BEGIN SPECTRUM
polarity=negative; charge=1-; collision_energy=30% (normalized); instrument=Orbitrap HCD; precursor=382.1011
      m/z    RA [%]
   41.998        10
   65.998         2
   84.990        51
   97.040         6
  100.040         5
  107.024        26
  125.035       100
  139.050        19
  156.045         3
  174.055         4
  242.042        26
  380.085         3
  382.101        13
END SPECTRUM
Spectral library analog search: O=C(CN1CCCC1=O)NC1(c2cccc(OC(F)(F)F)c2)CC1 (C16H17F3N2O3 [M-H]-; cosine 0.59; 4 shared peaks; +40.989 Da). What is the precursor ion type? [M-H]-. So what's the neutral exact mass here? 383.1093. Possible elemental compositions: C21H19FNO3P (-0.7 ppm), C13H25Cl2F2NO5 (+1.5 ppm), C17H16F3N3O4 (-2.4 ppm), C23H14FN3O2 (+3.6 ppm), C13H12F3N9O2 (+4.6 ppm); 68 CHNOPSFCl formulas within 5 ppm. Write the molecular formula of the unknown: C17H16F3N3O4. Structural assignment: COC(=O)c1cnn(CC(=O)NC2(c3ccc(OC(F)(F)F)cc3)CC2)c1.
